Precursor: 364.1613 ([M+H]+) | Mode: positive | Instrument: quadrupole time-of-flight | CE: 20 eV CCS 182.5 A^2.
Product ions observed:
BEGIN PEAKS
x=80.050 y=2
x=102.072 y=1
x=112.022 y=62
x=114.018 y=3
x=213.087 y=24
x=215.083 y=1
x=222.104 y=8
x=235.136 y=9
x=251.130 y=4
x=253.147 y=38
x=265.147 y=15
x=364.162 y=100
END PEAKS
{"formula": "C17H22FN5OS", "smiles": "Cc1cnc(C(=O)N(C)CC2CC(F)CN2Cc2scnc2C)cn1"}
